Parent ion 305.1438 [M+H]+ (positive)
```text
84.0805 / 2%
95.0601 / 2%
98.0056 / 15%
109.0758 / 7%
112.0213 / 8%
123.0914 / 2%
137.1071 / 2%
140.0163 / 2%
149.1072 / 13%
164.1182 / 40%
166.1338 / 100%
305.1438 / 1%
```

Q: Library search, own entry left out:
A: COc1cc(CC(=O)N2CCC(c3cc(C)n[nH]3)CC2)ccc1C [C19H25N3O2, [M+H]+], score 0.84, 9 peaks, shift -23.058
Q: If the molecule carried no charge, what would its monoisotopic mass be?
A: 304.1358
Q: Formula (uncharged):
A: C15H20N4OS
Q: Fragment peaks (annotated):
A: 166.1338 C9H16N3+; 164.1182 C9H14N3+; 149.1072 C9H13N2+; 112.0213 C5H6NS+; 98.0056 C4H4NS+
Q: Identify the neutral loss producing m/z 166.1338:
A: C6H5NOS
Q: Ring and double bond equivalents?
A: 8
Q: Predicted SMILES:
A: Cc1cc(C2CCN(C(=O)CCc3cncs3)CC2)n[nH]1
Q: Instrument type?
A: Orbitrap ID-X
Q: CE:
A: 45% (normalized)
